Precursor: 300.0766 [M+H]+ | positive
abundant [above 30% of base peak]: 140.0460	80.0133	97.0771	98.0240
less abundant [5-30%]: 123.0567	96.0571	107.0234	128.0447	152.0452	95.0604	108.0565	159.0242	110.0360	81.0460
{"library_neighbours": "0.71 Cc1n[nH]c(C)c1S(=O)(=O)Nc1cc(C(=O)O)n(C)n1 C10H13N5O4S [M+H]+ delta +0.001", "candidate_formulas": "C9H11FN7O2P (-0.9 ppm), C10H13N5O4S (+1.7 ppm), C8H15F2N5OS2 (+2.4 ppm), C9H17NO8S (+6.1 ppm); 49 CHNOPSFCl formulas within 10 ppm", "formula": "C10H13N5O4S", "fragments": "140.0460 C5H6N3O2+, 128.0447 C4H6N3O2+, 107.0234 C5H3N2O+, 97.0771 C5H9N2+, 96.0571 C4H6N3+", "smiles": "n1c(NS(=O)(=O)c2cnn(CC)c2)cc(C(=O)O)n1C", "instrument": "Bruker timsTOF Pro 2", "collision_energy": "60 eV", "ccs": "169.6"}
